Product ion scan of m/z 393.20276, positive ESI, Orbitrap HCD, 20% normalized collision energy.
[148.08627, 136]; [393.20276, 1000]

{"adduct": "[M+H]+", "formula": "C21H24N6O2", "groups": "amide; methoxy; benzene ring; pyrazole", "smiles": "COc1cccc(-c2cc(C(=O)N(C)C3CN(c4ccc(C)nn4)C3)n(C)n2)c1"}
